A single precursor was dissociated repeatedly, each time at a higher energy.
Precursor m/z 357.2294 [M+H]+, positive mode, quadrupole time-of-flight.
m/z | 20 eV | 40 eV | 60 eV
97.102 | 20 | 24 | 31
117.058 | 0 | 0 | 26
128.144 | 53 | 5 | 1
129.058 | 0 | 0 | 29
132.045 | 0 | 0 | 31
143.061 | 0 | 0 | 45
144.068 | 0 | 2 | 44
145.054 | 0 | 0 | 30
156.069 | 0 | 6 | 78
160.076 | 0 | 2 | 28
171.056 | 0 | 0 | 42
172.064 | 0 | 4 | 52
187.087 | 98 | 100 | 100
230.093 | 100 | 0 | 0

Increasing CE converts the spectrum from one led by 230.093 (C12H12N3O2+) to one led by 187.087 (C11H11N2O+).
FRAGMENTS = 230.093 C12H12N3O2+, 187.087 C11H11N2O+, 172.064 C10H8N2O+, 171.056 C10H7N2O+, 156.069 C10H8N2+, 144.068 C9H8N2+, 143.061 C9H7N2+, 128.144 C8H18N+
FORMULA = C20H28N4O2
SMILES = COc1ccc(-n2ccc(CNC(=O)N(C)C3CCC(C)CC3)n2)cc1
NAME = 3-{[1-(4-methoxyphenyl)-1H-pyrazol-3-yl]methyl}-1-methyl-1-(4-methylcyclohexyl)urea
